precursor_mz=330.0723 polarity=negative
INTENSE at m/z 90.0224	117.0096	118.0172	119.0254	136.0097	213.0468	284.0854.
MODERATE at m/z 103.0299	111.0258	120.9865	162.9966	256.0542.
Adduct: [M-H]-
Neutral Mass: 331.0791
Formula: C16H14FN3O2S
Groups: amide, nitrile, thioether, benzene ring, pyridine, aryl fluoride
Smiles: CCN(C(=O)c1cc(C#N)c(SC)[nH]c1=O)c1ccc(F)cc1
Name: 5-cyano-N-ethyl-N-(4-fluorophenyl)-6-(methylsulfanyl)-2-oxo-1,2-dihydropyridine-3-carboxamide
Instrument: Bruker timsTOF Pro 2
Collision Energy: 40 eV
Ccs: 174.1
